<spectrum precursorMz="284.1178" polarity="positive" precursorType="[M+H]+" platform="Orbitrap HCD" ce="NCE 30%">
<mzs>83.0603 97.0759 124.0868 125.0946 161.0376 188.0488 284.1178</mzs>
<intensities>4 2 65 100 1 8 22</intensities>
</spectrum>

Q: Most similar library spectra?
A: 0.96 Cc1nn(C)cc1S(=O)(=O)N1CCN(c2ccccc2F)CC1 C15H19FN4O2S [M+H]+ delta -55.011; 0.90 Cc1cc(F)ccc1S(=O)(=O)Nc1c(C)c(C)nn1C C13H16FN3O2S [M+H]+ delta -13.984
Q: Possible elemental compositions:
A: C11H23ClNO3P (+0.4 ppm), C11H17N5O2S (+0.8 ppm), C10H19ClFN3O3 (+2.2 ppm), C9H19FN3O4P (+2.8 ppm); 10 CHNOPSFCl formulas within 5 ppm
Q: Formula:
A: C11H17N5O2S
Q: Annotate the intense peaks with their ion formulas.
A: 188.0488 C6H10N3O2S+, 125.0946 C6H11N3+, 124.0868 C6H10N3+
Q: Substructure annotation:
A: sulfonamide; pyrazole
Q: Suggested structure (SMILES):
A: CCn1cc(S(=O)(=O)Nc2c(C)c(C)nn2C)cn1
